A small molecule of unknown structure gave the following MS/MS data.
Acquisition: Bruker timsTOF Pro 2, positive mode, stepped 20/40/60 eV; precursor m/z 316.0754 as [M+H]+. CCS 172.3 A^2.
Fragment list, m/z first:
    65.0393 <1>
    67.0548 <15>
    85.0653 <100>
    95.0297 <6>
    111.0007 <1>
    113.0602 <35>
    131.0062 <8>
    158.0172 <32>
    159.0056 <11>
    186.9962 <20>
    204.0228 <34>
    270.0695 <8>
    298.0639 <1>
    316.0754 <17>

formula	C14H15ClFNO4
groups	carboxylic acid; amide; benzene ring; aryl fluoride; aryl chloride
name	2-(4-chloro-3-fluorophenyl)-2-[(oxan-4-yl)formamido]acetic acid
smiles	O=C(NC(C(=O)O)c1ccc(Cl)c(F)c1)C1CCOCC1
